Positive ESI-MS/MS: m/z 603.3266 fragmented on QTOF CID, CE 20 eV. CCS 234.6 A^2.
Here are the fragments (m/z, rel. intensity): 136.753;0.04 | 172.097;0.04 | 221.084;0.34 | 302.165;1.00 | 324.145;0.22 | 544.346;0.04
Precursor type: [2M+H]+. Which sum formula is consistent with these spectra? C17H20FN3O.
